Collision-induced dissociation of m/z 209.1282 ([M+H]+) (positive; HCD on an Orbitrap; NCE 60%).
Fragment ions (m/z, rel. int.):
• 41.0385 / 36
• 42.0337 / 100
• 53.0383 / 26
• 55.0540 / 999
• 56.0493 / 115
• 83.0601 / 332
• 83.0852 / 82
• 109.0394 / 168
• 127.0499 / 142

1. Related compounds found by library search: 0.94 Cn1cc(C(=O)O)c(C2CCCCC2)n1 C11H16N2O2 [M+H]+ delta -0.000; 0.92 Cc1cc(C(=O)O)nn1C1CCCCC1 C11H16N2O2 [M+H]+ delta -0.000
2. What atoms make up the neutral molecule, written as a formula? C11H16N2O2
3. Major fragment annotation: 109.0394 C5H5N2O+, 83.0601 C4H7N2+, 55.0540 C4H7+
4. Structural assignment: Cc1c(C(=O)O)cnn1C1CCCCC1
